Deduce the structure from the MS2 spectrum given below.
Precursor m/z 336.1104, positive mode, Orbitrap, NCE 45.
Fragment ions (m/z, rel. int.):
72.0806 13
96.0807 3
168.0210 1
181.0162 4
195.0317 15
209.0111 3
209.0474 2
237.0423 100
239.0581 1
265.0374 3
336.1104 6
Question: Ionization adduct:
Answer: [M+H]+
Question: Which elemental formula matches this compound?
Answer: C16H18ClN3O3
Question: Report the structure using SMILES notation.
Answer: O=C(C1CN(c2nc3cc(Cl)ccc3o2)CCO1)N1CCCC1
